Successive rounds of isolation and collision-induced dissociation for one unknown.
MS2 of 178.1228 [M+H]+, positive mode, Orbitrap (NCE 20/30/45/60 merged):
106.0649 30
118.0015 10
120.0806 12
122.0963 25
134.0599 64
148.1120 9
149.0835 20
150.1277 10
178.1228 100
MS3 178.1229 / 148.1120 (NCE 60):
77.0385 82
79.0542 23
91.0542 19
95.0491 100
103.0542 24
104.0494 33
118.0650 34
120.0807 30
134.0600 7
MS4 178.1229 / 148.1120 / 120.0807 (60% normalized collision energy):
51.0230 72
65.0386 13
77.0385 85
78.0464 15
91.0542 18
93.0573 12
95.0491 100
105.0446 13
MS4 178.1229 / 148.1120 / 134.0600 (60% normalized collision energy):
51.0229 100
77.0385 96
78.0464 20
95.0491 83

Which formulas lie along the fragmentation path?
C11H16NO+, minus CH2O gives C10H14N+, minus C2H4 gives C8H10N+
Formula	C11H15NO
Class	Benzene and substituted derivatives / Benzoyl derivatives
Smiles	CCN(CC)c1ccc(C=O)cc1
Name	4-(Diethylamino)benzaldehyde
